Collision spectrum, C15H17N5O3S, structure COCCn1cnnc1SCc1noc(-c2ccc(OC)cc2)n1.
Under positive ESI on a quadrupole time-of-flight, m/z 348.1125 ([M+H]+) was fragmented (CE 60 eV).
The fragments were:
77.039 Th / 374 C6H5+; 91.042 Th / 97; 92.026 Th / 211; 107.050 Th / 290 C7H7O+; 119.037 Th / 151; 128.028 Th / 138 C4H6N3S+; 133.053 Th / 160; 134.061 Th / 520; 135.046 Th / 999; 144.045 Th / 98 C9H6NO+; 158.061 Th / 115; 159.069 Th / 231
